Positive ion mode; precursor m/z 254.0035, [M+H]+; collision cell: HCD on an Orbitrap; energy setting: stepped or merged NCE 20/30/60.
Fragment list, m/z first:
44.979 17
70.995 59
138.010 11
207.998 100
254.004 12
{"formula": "C11H8ClNO2S", "smiles": "O=C(O)Cc1csc(-c2ccccc2Cl)n1"}
